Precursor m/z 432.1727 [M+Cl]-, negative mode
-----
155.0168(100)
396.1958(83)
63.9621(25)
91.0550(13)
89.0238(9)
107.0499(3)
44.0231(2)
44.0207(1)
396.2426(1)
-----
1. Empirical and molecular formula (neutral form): C19H31N3O4S
2. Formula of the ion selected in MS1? C19H31ClN3O4S-
3. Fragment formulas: 396.1958 C19H30N3O4S-, 155.0168 C7H7O2S-, 63.9621 O2S-
4. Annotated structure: Cc1ccc(S(=O)(=O)NC(C(=O)NCC2(C)CCN(C)CC2)C(C)O)cc1
5. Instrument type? Orbitrap ID-X, MSn scans merged into one pseudo-MS2
6. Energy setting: stepped or merged NCE 15/20/40/60
